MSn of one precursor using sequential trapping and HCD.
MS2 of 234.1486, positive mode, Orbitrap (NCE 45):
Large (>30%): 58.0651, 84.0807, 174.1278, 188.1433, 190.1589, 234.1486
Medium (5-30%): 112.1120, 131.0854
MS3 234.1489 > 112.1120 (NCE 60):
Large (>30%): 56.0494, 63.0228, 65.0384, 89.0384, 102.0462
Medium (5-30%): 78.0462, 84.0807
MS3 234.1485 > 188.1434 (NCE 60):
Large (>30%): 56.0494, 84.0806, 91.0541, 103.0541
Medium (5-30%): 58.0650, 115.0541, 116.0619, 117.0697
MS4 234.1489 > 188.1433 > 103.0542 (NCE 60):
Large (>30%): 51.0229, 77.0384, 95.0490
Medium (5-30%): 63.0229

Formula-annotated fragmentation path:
C14H20NO2+ -(C7H6O2)-> C7H14N+
C14H20NO2+ -(CH2O2)-> C13H18N+ -(C5H11N)-> C8H7+
1. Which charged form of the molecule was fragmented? [M+H]+
2. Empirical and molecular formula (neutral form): C14H19NO2
3. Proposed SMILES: CCN1CCC(C(=O)O)(c2ccccc2)CC1
